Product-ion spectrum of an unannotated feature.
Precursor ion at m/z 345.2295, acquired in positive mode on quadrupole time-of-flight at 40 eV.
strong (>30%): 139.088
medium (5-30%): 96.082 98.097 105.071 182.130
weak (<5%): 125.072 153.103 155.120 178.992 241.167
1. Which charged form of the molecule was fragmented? [M+H]+
2. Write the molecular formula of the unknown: C19H28N4O2
3. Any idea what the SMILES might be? CC(c1ccccc1)N(C)C(=O)CN1CCC(N2CCNC2=O)CC1
